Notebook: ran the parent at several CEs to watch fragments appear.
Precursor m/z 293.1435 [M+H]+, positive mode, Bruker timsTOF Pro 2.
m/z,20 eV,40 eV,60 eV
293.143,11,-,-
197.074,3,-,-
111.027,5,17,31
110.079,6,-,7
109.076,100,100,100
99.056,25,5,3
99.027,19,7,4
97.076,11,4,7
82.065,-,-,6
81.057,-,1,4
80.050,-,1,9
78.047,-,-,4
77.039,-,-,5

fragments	111.027 C6H7S+, 109.076 C6H9N2+, 99.056 C4H7N2O+, 99.027 C5H7S+, 97.076 C5H9N2+
formula	C14H20N4OS
smiles	Cc1csc(CNC(=O)N(C)Cc2cnn(C)c2C)c1
name	3-[(1,5-dimethyl-1H-pyrazol-4-yl)methyl]-3-methyl-1-[(4-methylthiophen-2-yl)methyl]urea
